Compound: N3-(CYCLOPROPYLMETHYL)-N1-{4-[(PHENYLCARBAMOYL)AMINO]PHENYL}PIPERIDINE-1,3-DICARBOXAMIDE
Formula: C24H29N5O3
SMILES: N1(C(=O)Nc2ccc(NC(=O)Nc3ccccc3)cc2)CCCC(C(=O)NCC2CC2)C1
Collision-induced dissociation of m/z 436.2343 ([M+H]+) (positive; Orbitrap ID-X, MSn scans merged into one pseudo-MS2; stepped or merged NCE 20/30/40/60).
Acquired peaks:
55.0541 <34%> 56.0494 <11%> 84.0805 <40%> 112.0755 <17%> 155.0813 <28%> 183.1491 <11%> 209.1283 <100%> 436.2337 <13%>
